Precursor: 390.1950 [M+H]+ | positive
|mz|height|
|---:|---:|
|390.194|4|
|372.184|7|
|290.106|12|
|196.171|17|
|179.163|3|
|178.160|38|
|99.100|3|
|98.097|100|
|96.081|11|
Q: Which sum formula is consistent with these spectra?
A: C21H28ClN3O2
Q: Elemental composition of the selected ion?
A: C21H29ClN3O2+
Q: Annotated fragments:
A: 372.184 C21H27ClN3O+; 290.106 C15H17ClN3O+; 196.171 C12H22NO+; 178.160 C12H20N+; 98.097 C6H12N+; 96.081 C6H10N+
Q: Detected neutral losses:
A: H2O (water) to 372.184
Q: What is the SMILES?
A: N#Cc1ccc(NC(=O)CCN2CCCCC2C2CCCCC2O)cc1Cl
Q: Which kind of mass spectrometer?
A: Bruker timsTOF Pro 2
Q: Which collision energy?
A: 40 eV
Q: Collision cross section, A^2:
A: 201.7
